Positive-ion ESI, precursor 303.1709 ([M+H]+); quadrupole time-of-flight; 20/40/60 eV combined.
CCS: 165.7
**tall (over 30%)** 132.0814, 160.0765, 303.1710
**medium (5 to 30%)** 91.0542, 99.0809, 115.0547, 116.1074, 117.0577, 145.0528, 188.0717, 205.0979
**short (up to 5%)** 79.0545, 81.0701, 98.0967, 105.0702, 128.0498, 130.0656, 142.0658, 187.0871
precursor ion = C17H23N2O3+
fragments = 160.0765 C10H10NO+, 132.0814 C9H10N+, 117.0577 C8H7N+, 116.1074 C6H14NO+, 99.0809 C6H11O+
diagnostic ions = 91.0542 = benzyl/tropylium
formula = C17H22N2O3
rdbe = 8
groups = amide; lactam; benzene ring
smiles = C(=O)(NC(C)C1CCCO1)C1CC(=O)N(C)c2ccccc21
name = 1-methyl-2-oxo-N-[1-(oxolan-2-yl)ethyl]-1,2,3,4-tetrahydroquinoline-4-carboxamide
